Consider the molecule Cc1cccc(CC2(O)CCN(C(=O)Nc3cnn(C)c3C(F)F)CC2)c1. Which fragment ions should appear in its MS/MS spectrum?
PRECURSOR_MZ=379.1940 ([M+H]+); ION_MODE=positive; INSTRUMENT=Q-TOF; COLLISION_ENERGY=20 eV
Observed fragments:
[379.1950 (4)  361.1844 (25)  359.1885 (19)  341.1782 (100)  321.1718 (5)  186.1283 (2)  183.0685 (5)  171.1173 (21)  165.0774 (4)  154.0417 (5)  151.0620 (4)  143.0863 (4)]
